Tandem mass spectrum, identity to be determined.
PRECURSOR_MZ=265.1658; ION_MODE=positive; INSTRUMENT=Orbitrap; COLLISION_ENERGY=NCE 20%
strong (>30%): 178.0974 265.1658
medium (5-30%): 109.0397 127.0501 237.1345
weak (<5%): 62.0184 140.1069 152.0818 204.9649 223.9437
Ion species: [M+H]+
What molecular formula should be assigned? C13H20N4O2
Any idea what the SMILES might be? Cn1ccc(C(=O)N2CCC(N3CCOCC3)C2)n1
